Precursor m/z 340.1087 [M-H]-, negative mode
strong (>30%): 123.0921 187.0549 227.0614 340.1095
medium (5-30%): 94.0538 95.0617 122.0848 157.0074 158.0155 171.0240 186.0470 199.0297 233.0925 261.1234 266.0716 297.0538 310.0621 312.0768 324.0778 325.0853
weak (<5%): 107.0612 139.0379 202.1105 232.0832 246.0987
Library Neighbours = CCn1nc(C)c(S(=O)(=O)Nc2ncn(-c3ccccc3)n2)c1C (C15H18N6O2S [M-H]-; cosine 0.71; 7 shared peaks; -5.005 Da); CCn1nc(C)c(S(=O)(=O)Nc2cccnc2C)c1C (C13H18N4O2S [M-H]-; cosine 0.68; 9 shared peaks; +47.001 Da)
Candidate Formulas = C13H19N5O4S (+0.6 ppm), C10H21Cl2N7O2 (+7.6 ppm), C15H23ClF3NS (-9.4 ppm); 62 CHNOPSFCl formulas within 10 ppm
Formula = C13H19N5O4S
Smiles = CCn1nc(C)c(S(=O)(=O)Nc2cc(C(=O)OC)n(C)n2)c1C
Instrument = Bruker timsTOF Pro 2
Collision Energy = 40 eV
Ccs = 180.9
